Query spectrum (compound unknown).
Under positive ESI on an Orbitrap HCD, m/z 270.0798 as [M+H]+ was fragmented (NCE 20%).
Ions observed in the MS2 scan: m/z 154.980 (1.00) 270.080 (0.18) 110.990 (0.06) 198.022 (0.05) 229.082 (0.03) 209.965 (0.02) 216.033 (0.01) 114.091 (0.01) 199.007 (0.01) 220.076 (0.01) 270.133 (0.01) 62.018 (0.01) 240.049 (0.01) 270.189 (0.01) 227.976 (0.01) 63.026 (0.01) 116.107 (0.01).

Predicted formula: C12H15NO4S
Give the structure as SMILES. CCC1COCCN1C(=O)c1ccc(C(=O)O)s1
